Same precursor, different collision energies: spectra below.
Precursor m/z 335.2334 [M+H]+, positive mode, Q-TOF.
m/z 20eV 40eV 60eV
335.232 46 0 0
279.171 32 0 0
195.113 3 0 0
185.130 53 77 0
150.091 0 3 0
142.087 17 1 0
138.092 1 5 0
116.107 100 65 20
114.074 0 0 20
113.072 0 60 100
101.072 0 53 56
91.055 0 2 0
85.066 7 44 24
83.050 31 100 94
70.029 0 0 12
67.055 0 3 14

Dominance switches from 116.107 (C6H14NO+) to 113.072 (C5H9N2O+) across the collision energy range.
Q: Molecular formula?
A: C19H30N2O3
Q: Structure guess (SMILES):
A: CN(C(=O)NCCOc1ccccc1C(C)(C)C)C1CCOCC1
